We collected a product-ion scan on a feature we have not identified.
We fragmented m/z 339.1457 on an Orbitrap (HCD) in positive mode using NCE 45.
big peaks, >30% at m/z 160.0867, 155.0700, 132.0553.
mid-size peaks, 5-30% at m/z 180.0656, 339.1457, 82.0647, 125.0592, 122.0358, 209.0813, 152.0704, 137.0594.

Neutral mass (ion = [M+H]+): 339.1457 - 1.0073 = 338.1384 Da.
Mass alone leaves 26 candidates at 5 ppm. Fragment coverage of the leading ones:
C18H18N4O3 +1.6 ppm, 100%
C15H19FN4O4 -1.8 ppm, 100%
C13H19ClN8O +4.1 ppm, 87%
Parsimony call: C18H18N4O3 (+1.6 ppm, RDBE 12) beats C15H19FN4O4, which covers the fragments equally but needs more heteroatom kinds.
Consistent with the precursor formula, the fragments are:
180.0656 C9H10NO3+, loss of C9H9N3
160.0867 C9H10N3+, loss of C9H9NO3
152.0704 C8H10NO2+, loss of C10H9N3O
132.0553 C7H6N3+, loss of C11H13NO3
125.0592 C7H9O2+, loss of C11H10N4O
Assign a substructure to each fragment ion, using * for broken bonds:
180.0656 *C(=O)Nc1cc(OC)cc(OC)c1
160.0867 *c1ccc2nc(C3CC3)cn2n1
152.0704 *Nc1cc(OC)cc(OC)c1
Final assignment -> 2-cyclopropyl-N-(3,5-dimethoxyphenyl)imidazo[1,2-b]pyridazine-6-carboxamide, C18H18N4O3, COc1cc(NC(=O)c2ccc3nc(C4CC4)cn3n2)cc(OC)c1
